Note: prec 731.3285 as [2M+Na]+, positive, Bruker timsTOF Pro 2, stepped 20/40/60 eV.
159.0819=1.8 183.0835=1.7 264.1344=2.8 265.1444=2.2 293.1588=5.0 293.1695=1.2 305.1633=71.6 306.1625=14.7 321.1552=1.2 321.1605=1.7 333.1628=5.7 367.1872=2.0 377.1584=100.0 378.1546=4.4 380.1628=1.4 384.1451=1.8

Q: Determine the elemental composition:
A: C19H22N4O3
Q: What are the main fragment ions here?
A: 377.1584 C19H22N4NaO3+
Q: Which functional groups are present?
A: carboxylic acid; amide; benzene ring; piperidine
Q: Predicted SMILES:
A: O=C(O)c1cn(C2CCN(C(=O)c3ccc(C4CCC4)cc3)CC2)nn1
